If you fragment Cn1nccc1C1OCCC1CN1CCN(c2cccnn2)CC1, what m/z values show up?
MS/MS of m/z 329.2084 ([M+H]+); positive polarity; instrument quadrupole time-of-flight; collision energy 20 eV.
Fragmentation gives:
Big peaks (>30%)	177.1140 [C9H13N4+]	329.2089 [C17H25N6O+]
Mid-size peaks (5-30%)	122.0715 [C6H8N3+]	148.0871 [C8H10N3+]
